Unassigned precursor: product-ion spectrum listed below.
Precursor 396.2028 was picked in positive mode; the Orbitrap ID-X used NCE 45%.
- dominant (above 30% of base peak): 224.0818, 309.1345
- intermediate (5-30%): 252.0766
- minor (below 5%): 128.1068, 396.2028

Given [M+H]+, one obtains M = 396.2028 - 1.0073 = 395.1955 Da.
Filtering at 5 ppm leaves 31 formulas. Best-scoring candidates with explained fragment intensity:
C13H26F5N5O3 -0.1 ppm, 39%
C21H25N5O3 -0.5 ppm, 100%
C12H27FN9O3P -0.8 ppm, 100%
C13H29N7O5S +1.1 ppm, 39%
Coverage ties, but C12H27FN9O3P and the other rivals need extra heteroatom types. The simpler C21H25N5O3 is right (-0.5 ppm; RDBE 12).
Diagnostic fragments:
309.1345 C17H17N4O2+, loss of morpholine (C4H9NO)
252.0766 C14H10N3O2+, loss of C7H16N2O
224.0818 C13H10N3O+, loss of C8H16N2O2
Pieces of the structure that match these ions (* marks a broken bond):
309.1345 *CCCNC(=O)Cn1c(=O)n(-c2ccccc2)c2ncccc21
252.0766 *C(=O)Cn1c(=O)n(-c2ccccc2)c2ncccc21
224.0818 *Cn1c(=O)n(-c2ccccc2)c2ncccc21
Best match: N-[3-(MORPHOLIN-4-YL)PROPYL]-2-{2-OXO-3-PHENYL-1H,2H,3H-IMIDAZO[4,5-B]PYRIDIN-1-YL}ACETAMIDE (C21H25N5O3), SMILES O=C(Cn1c(=O)n(-c2ccccc2)c2ncccc21)NCCCN1CCOCC1
